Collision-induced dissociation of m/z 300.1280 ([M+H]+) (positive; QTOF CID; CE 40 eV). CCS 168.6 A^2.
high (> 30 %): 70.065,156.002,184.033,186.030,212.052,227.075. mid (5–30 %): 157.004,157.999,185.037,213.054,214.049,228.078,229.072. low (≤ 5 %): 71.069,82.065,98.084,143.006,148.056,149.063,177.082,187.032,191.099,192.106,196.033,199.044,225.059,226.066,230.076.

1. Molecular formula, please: C14H19ClFN3O
2. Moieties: amide; tertiary amine; aniline nitrogen; benzene ring; piperazine; aryl fluoride; aryl chloride
3. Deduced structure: CNC(=O)CCN1CCN(c2ccc(F)cc2Cl)CC1
4. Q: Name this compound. 3-[4-(2-chloro-4-fluorophenyl)piperazin-1-yl]-N-methylpropanamide
